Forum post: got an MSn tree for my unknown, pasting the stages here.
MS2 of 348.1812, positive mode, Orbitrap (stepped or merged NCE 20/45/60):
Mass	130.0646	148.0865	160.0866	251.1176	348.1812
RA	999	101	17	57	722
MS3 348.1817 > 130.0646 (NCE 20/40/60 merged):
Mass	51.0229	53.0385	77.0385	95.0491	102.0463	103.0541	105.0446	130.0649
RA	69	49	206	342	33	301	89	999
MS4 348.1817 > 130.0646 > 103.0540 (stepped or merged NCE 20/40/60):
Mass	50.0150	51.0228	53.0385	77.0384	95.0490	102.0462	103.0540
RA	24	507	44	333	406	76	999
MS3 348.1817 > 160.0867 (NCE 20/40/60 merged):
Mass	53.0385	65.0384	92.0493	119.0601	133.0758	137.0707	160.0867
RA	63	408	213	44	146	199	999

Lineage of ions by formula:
C20H22N5O+ -(C11H14N4O)-> C9H8N+ -(CHN)-> C8H7+
C20H22N5O+ -(C11H12N2O)-> C9H10N3+
{"adduct": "[M+H]+", "formula": "C20H21N5O", "smiles": "Cc1cc2ncc(CCCNC(=O)Cn3ccc4ccccc43)cn2n1"}
